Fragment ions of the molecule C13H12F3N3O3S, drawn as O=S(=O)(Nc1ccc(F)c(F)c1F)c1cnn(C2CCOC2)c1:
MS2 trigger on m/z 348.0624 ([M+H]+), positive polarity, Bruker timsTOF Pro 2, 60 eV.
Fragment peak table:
tall, >30% at m/z 138.081; 146.022 [C6H3F3N+]; 147.030.
medium, 5-30% at m/z 68.038 [C3H4N2+]; 69.034 [C4H5O+]; 95.024; 127.024; 144.020; 147.036; 167.078; 186.053.
short, <5% at m/z 217.057.
